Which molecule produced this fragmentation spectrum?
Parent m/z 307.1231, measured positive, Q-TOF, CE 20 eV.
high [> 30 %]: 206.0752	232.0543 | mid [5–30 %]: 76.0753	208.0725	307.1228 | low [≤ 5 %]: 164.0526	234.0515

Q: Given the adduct [M+H]+, what is the neutral mass? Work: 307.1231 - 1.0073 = 306.1158 Da.
Mass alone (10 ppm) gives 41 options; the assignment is C14H18N4O2S, error +2.5 ppm, RDBE 8.
Subformula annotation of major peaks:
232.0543 C11H10N3OS+, loss of C3H9NO
206.0752 C10H12N3S+, loss of C4H7NO2
76.0753 C3H10NO+, loss of C11H9N3OS
We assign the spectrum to 1-[5-(3,5-dimethylphenyl)-1,3,4-thiadiazol-2-yl]-3-[(2S)-1-hydroxypropan-2-yl]urea, formula C14H18N4O2S, SMILES Cc1cc(C)cc(-c2nnc(NC(=O)NC(C)CO)s2)c1.
